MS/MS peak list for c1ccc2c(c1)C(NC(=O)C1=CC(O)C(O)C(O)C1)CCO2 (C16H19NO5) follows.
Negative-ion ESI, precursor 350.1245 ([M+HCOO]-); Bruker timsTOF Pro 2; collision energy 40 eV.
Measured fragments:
above 30% of base peak: 268.097 [C16H14NO3-], 146.025 [C8H4NO2-], 146.062 [C9H8NO-], 111.045 [C6H7O2-], 230.082 [C13H12NO3-]
5-30%: 93.034 [C6H5O-], 81.035 [C5H5O-], 120.046 [C7H6NO-], 85.030 [C4H5O2-], 136.041 [C7H6NO2-], 148.076 [C9H10NO-], 240.067 [C14H10NO3-], 98.025 [C4H4NO2-], 83.050 [C5H7O-], 187.077 [C12H11O2-]
below 5%: 188.072 [C11H10NO2-]
Ion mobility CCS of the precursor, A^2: 180.2
